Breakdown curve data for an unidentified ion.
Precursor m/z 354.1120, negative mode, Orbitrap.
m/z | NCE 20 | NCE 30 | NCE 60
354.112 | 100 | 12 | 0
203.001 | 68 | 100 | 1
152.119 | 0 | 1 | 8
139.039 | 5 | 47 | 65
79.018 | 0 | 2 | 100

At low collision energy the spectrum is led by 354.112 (C15H20N3O5S-); at high energy, 79.018 (C5H3O-) takes over.
- Adduct: [M-H]-
- Fragmentation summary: 203.001 C7H7O5S-; 79.018 C5H3O-
- Which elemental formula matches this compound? C15H21N3O5S
- Putative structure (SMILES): CCCC(C)c1cc(NS(=O)(=O)c2cc(C(=O)OC)oc2C)n[nH]1
